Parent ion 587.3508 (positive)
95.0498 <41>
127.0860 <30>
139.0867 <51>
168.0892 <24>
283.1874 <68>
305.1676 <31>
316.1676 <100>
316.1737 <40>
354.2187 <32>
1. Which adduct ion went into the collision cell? [2M+Na]+
2. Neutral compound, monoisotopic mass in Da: 282.1804
3. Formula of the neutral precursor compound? C12H22N6O2
4. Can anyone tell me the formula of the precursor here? C24H44N12NaO4+
5. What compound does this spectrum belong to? rac-(2R,5R)-N-{[5-(dimethylamino)-4H-1,2,4-triazol-3-yl]methyl}-5-hydroxy-2-methylpiperidine-1-carboxamide
6. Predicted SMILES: n1nc(CNC(=O)N2CC(O)CCC2C)[nH]c1N(C)C
7. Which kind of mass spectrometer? Bruker timsTOF Pro 2
8. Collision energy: 40 eV
9. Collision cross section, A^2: 229.3
